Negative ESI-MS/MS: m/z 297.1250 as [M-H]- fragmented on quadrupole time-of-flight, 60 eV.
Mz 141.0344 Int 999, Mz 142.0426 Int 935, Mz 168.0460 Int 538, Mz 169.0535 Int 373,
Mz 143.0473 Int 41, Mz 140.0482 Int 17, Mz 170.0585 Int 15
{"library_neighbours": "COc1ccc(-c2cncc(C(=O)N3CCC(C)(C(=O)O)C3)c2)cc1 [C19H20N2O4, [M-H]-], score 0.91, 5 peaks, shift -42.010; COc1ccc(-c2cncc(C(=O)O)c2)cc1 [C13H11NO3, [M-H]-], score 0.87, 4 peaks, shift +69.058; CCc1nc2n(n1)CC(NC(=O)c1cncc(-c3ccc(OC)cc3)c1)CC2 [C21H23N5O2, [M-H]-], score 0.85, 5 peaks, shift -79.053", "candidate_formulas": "C17H18N2O3 (+1.8 ppm), C13H22F3O2P (+4.4 ppm), C9H23ClN6OS (-6.6 ppm); 34 CHNOPSFCl formulas within 10 ppm", "formula": "C17H18N2O3", "fragments": "169.0535 C11H7NO-, 168.0460 C11H6NO-", "smiles": "COc1ccc(-c2cncc(C(=O)NC3CCOC3)c2)cc1", "name": "5-(4-methoxyphenyl)-N-[(3R)-oxolan-3-yl]pyridine-3-carboxamide"}
